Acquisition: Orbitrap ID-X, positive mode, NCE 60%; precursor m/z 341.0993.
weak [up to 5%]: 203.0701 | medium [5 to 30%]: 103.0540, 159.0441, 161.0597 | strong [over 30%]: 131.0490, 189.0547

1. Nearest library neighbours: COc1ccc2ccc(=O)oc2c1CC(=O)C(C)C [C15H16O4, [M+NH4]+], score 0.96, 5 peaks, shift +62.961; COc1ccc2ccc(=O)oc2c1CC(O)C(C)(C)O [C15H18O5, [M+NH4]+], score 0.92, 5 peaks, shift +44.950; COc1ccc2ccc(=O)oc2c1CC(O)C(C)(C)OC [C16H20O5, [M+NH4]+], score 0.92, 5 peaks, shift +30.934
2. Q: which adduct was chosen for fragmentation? [M+Na]+
3. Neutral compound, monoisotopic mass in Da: 318.1103
4. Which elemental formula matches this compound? C17H18O6
5. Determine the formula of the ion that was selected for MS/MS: C17H18NaO6+
6. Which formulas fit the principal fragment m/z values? 203.0701 C12H11O3+, 189.0547 C11H9O3+, 161.0597 C10H9O2+, 159.0441 C10H7O2+, 131.0490 C9H7O+, 103.0540 C8H7+
7. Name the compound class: Phenylpropanoids and polyketides / Coumarins and derivatives
8. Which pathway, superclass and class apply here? Shikimates and Phenylpropanoids > Coumarins > Simple coumarins
9. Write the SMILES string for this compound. COc1ccc2ccc(=O)oc2c1C(OC(C)=O)C(=O)C(C)C
10. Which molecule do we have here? Hainanmurpanin
11. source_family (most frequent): Rutaceae
